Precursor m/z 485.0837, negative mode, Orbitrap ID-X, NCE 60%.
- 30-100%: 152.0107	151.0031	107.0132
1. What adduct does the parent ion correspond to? [M+Cl]-
2. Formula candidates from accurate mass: C10H23F4N4O9P (+0.9 ppm), C14H23Cl2F3N6O3 (-4.0 ppm), C21H22O11 (-4.2 ppm); 168 CHNOPSFCl formulas within 5 ppm
3. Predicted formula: C21H22O11
4. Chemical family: Flavonoid glycosides
5. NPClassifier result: Shikimates and Phenylpropanoids; Flavonoids; Dihydroflavonols
6. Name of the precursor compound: Astilbin
7. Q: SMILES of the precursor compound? CC1OC(OC2C(=O)c3c(O)cc(O)cc3OC2c2ccc(O)c(O)c2)C(O)C(O)C1O
8. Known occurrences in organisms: Smilax glabra, Vitis vinifera and 20 more
